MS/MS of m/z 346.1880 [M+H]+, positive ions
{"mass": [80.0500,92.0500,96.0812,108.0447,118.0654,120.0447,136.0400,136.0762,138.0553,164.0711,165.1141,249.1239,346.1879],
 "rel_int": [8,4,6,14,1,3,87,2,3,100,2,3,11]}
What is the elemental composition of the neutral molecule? C17H23N5O3
Annotated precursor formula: C17H24N5O3+
Annotated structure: CCOc1nc(C)ccc1C(=O)N1CCCC(O)(Cn2ccnn2)C1
MS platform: Bruker timsTOF Pro 2
Which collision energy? stepped 20/40/60 eV
CCS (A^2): 174.0
